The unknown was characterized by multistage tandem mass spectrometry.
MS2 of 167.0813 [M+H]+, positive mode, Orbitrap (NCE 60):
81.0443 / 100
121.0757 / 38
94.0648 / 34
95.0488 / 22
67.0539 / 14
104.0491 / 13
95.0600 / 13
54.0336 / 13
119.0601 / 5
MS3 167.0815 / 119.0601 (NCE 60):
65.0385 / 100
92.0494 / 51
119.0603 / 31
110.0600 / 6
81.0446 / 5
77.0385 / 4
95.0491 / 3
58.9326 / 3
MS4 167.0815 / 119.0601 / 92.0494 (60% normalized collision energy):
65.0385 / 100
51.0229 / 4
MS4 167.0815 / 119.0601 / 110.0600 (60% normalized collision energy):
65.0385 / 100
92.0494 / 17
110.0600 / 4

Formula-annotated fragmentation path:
C8H11N2O2+, minus CH4O2 gives C7H7N2+, minus CHN gives C6H6N+
{"formula": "C8H10N2O2", "smiles": "O=C(O)C1CCn2cncc2C1"}
